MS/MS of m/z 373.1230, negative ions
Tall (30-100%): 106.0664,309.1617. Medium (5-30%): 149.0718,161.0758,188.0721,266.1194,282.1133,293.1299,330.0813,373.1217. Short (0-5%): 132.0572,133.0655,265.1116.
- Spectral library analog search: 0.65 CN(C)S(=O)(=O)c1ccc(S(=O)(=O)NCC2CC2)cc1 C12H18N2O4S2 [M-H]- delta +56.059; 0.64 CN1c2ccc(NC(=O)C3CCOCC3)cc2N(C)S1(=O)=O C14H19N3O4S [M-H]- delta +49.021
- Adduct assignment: [M-H]-
- Theoretical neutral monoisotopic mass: 374.1300
- What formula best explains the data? C19H22N2O4S
- Write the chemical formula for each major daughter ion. 330.0813 C17H16NO4S-, 266.1194 C17H16NO2-, 106.0664 C7H8N-
- Best-matching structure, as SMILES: CNS(=O)(=O)c1ccc(C(=O)N2CCc3ccc(OC)cc3CC2)cc1
- Identify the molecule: 4-(7-methoxy-2,3,4,5-tetrahydro-1H-3-benzazepine-3-carbonyl)-N-methylbenzene-1-sulfonamide
- Instrument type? Bruker timsTOF Pro 2
- Collision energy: 40 eV
- CCS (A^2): 199.8
